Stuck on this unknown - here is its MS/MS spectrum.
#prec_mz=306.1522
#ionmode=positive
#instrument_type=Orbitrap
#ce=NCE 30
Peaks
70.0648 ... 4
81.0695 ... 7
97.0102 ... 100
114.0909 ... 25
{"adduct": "[M+H]+", "neutral_mass": "305.1449", "precursor_ion": "C17H24NO2S+", "formula": "C17H23NO2S", "rdbe": "7", "smiles": "O=C(C1CC=CCC1)N(Cc1cccs1)C1CCOCC1"}
